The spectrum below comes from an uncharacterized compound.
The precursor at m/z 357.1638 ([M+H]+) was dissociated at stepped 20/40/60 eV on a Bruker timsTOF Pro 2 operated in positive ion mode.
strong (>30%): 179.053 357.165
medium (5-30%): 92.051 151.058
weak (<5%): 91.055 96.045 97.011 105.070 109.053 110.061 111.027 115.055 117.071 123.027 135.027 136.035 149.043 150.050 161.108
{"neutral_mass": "356.1558", "precursor_ion": "C20H25N2O2S+", "formula": "C20H24N2O2S", "groups": "amide, pyridine, pyrrolidine, thiophene", "smiles": "CC1CCc2c(C(=O)N3CCC(OCc4ccncc4)C3)csc2C1", "name": "4-({[1-(6-methyl-4,5,6,7-tetrahydro-1-benzothiophene-3-carbonyl)pyrrolidin-3-yl]oxy}methyl)pyridine"}
